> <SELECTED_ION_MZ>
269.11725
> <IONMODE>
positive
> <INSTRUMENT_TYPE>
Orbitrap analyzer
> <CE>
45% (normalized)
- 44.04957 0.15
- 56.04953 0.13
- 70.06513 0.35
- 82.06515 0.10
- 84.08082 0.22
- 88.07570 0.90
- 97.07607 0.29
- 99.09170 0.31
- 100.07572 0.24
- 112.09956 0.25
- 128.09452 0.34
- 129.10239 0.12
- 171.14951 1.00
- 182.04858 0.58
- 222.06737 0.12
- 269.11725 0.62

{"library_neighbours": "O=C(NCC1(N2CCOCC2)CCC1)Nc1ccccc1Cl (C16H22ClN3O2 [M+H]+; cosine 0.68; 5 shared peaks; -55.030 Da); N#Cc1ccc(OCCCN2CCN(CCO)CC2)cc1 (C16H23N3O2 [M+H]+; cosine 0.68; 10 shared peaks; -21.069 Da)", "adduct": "[M+H]+", "formula": "C9H20N2O5S", "fragments": "182.04858 C5H12NO4S+; 171.14951 C9H19N2O+; 128.09452 C6H12N2O+; 88.07570 C4H10NO+; 70.06513 C4H8N+", "smiles": "O=S(=O)(O)CC(O)CN1CCN(CCO)CC1", "name": "HEPPSO"}
